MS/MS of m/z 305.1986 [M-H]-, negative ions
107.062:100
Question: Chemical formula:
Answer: C16H26N4O2
Question: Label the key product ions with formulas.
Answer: 107.062 C6H7N2-
Question: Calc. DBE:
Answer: 6
Question: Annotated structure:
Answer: Cc1cnccc1NC(=O)NCCCN1CC(C)OC(C)C1
Question: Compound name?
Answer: 3-[3-(2,6-dimethylmorpholin-4-yl)propyl]-1-(3-methylpyridin-4-yl)urea
Question: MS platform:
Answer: Bruker timsTOF Pro 2
Question: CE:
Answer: 40 eV
Question: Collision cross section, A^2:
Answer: 180.2
